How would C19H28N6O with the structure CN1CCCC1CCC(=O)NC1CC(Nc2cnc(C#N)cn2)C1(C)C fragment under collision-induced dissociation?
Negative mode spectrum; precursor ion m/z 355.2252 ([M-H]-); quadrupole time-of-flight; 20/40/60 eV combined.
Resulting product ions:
Peak	m/z (Th)	rel. int. (%)	ion
1	118.0404	68	C6H4N3-
2	119.0362	4	C5H3N4-
3	145.0519	64	C7H5N4-
4	154.1238	4	C9H16NO-
5	155.1190	18	C8H15N2O-
6	158.0570	4
7	173.0835	11	C9H9N4-
8	355.2247	100	C19H27N6O-
Collision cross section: 203.3
